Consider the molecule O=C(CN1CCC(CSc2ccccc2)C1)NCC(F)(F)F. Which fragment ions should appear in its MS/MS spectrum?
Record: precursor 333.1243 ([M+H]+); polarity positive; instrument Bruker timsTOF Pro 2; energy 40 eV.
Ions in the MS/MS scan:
m/z = 82.065 96.081 98.096 123.027 129.070 130.078 135.026 161.042 163.058 177.074 206.100
rel. int. = 3 19 3 12 7 26 46 4 100 3 40
assignment = [C5H8N+] [C6H10N+] [C6H12N+] [C7H7S+] - - [C8H7S+] [C10H9S+] [C10H11S+] [C11H13S+] [C12H16NS+]
Ion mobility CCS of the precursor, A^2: 174.4
